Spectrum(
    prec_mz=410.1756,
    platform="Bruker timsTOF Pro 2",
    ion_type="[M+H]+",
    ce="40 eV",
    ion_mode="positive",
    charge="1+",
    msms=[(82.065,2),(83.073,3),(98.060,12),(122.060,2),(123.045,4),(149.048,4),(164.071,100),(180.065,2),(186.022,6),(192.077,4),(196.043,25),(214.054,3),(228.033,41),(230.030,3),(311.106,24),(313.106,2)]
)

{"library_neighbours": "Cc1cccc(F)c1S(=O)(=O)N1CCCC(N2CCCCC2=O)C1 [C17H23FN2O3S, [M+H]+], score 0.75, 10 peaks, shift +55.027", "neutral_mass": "409.1671", "candidate_formulas": "C24H24FNO4 (-1.5 ppm), C19H27N3O5S (+2.9 ppm), C10H26F3N9OS2 (+7.2 ppm); 122 CHNOPSFCl formulas within 10 ppm", "formula": "C19H27N3O5S", "fragments": "311.106 C14H19N2O4S+, 228.033 C9H10NO4S+, 196.043 C9H10NO2S+, 164.071 C9H10NO2+, 98.060 C5H8NO+", "smiles": "COc1ccc(S(=O)(=O)N2CCCCC2C(=O)N2CCCC2)cc1NC(C)=O"}
